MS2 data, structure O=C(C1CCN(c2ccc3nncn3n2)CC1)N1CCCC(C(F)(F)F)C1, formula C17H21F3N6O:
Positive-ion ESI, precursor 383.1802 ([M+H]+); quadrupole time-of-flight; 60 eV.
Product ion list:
#M/Z  rel. int.  Ion
80.0496  132  C5H6N+
82.0656  705  C5H8N+
97.0455  152
107.0612  165
117.0512  149  C6H7F2+
120.0816  136
121.0516  907
148.0620  999  C6H6N5+
166.0848  133  C7H11F3N+
174.0776  206  C8H8N5+
202.1093  348  C10H12N5+
248.1274  115  C12H17F3NO+
CCS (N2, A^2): 184.7
